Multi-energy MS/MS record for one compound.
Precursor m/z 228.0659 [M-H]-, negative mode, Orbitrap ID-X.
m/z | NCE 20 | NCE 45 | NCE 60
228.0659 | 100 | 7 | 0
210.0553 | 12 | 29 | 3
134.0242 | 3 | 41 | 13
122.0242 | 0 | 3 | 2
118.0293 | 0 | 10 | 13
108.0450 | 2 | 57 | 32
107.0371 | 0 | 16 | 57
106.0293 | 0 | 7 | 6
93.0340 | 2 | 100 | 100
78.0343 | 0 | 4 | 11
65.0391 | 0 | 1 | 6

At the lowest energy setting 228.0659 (C13H10NO3-) is the base peak; at the highest, 93.0340 (C6H5O-) is.
formula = C13H11NO3
class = Benzenoids > Benzene and substituted derivatives > Anilides
smiles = O=C(Nc1ccc(O)cc1)c1ccccc1O
name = osalmid
